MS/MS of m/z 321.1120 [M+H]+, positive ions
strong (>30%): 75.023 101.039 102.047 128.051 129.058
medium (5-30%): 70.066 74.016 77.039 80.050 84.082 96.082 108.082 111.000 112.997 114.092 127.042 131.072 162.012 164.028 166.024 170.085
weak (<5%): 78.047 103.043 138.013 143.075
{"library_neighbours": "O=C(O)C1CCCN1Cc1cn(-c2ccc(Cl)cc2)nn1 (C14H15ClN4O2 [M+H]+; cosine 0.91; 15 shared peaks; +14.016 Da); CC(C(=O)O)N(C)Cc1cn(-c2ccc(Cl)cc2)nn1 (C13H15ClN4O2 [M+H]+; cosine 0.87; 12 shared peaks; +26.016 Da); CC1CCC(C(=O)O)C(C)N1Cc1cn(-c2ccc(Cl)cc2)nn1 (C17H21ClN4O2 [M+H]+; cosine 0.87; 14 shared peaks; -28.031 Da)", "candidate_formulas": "C9H21FN2O7S (-2.0 ppm), C15H17ClN4O2 (+2.2 ppm), C21H12N4 (-4.6 ppm); 70 CHNOPSFCl formulas within 10 ppm", "formula": "C15H17ClN4O2", "diagnostic_ions": "77.039 = phenyl, 70.066 = pyrrolinium (proline/pyrrolidine immonium)", "groups": "ester, methoxy, tertiary amine, benzene ring, pyrrolidine, aryl chloride", "smiles": "COC(=O)C1CCCN1Cc1cn(-c2ccc(Cl)cc2)nn1", "instrument": "Bruker timsTOF Pro 2", "collision_energy": "60 eV", "ccs": "177.4"}
